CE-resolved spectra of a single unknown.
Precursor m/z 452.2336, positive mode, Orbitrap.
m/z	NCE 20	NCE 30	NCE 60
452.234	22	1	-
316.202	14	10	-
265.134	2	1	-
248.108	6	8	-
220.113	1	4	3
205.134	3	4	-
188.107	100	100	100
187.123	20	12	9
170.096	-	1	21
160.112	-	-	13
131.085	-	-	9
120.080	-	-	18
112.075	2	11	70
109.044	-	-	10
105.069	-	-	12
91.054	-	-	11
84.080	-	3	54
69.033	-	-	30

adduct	[M+H]+
fragments	316.202 C18H26N3O2+; 188.107 C12H14NO+; 187.123 C12H15N2+; 170.096 C12H12N+; 160.112 C11H14N+; 120.080 C8H10N+; 112.075 C6H10NO+; 105.069 C8H9+
formula	C26H30FN3O3
smiles	O=C(NC(CN1CCCC1=O)c1ccccc1)C1CCCN(C(=O)Cc2ccc(F)cc2)C1
